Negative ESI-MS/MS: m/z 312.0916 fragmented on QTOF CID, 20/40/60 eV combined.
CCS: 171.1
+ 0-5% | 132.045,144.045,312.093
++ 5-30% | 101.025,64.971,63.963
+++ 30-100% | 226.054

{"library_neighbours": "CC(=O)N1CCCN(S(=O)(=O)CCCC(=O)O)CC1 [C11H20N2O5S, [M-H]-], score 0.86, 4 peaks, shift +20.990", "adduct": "[M-H]-", "formula": "C14H19NO5S", "fragments": "226.054 C10H12NO3S-, 64.971 HO2S-, 63.963 O2S-", "smiles": "COc1ccc2c(c1)CN(S(=O)(=O)CCCC(=O)O)CC2"}
